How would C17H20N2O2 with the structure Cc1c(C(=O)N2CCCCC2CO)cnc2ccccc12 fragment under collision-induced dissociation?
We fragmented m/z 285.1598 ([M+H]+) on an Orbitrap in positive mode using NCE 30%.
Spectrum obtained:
30-100%: [116.107 [C6H14NO+]	170.060 [C11H8NO+]]
5-30%: [285.161 [C17H21N2O2+]	172.076 [C11H10NO+]]
